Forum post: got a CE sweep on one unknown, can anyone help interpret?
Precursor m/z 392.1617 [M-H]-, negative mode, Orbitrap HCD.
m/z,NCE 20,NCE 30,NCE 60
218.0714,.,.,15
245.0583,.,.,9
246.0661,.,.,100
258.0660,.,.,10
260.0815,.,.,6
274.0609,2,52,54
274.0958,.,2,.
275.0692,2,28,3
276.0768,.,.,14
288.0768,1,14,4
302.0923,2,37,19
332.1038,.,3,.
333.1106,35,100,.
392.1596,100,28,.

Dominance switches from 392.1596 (C22H22N3O4-) to 246.0661 (C15H8N3O-) across the collision energy range.
{"fragments": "302.0923 C18H12N3O2-; 288.0768 C17H10N3O2-; 276.0768 C16H10N3O2-; 274.0609 C16H8N3O2-; 246.0661 C15H8N3O-", "formula": "C22H23N3O4", "smiles": "C#Cc1cccc(Nc2ncnc3cc(OCCOC)c(OCCOC)cc23)c1", "name": "Erlotinib"}
